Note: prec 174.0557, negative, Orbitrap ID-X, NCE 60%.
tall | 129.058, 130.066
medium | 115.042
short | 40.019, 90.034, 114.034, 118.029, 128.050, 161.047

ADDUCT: [M-H]-
CANDIDATE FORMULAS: C10H9NO2 (-2.0 ppm), C5H10ClN5 (+2.9 ppm)
FORMULA: C10H9NO2
PRECURSOR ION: C10H8NO2-
SMILES: c1cc(C)cc2cc(C(=O)O)[nH]c12
NAME: 5-Methyl-1H-indole-2-carboxylic acid
